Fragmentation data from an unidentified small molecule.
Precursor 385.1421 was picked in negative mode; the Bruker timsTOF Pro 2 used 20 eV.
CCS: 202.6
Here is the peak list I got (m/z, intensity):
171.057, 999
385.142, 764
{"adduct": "[M-H]-", "formula": "C21H18N6O2", "smiles": "Cc1nnc(-c2cccc(NC(=O)c3ccc(=O)n(-c4ccccc4)n3)c2)n1C", "name": "N-[3-(4,5-dimethyl-4H-1,2,4-triazol-3-yl)phenyl]-6-oxo-1-phenyl-1,6-dihydropyridazine-3-carboxamide"}
